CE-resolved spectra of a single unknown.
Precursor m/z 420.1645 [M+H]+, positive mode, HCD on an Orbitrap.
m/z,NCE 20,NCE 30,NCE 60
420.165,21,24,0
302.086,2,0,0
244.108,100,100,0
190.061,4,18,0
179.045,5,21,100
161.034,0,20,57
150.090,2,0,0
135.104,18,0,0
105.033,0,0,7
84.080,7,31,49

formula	C20H20F3N5O2
smiles	CN(c1ncccc1C(F)(F)F)C1CCCN(C(=O)c2cc(-c3ccco3)[nH]n2)C1
